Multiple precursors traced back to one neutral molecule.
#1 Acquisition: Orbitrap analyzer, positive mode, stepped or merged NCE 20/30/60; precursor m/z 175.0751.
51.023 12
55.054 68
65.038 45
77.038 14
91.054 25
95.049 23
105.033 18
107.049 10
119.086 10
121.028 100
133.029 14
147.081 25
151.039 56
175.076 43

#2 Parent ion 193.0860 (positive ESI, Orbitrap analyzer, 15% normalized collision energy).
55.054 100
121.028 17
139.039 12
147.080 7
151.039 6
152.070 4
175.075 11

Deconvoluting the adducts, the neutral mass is 192.0784 from 175.0751 as [M+H-H2O]+, 192.0787 from 193.0860 as [M+H]+.
1. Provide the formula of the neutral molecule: C11H12O3
2. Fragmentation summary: from the [M+H-H2O]+ precursor, 121.028 C7H5O2+, 95.049 C6H7O+, 91.054 C7H7+, 65.038 C5H5+, 55.054 C4H7+
3. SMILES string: O=C(O)c1ccccc1OC1CCC1
4. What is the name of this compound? 2-cyclobutoxybenzoic acid
